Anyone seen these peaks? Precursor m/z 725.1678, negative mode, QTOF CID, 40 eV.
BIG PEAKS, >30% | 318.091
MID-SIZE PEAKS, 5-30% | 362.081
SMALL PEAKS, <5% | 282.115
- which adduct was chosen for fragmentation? [2M-H]-
- Enter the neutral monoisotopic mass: 363.0874
- Key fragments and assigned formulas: 362.081 C18H17ClNO5-; 318.091 C17H17ClNO3-
- The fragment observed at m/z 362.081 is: C18H17ClNO5-
- Formula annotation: C18H18ClNO5
- Inferred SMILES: O=C(O)c1ccc(C(=O)NCC2(c3ccccc3Cl)CCOCC2)o1
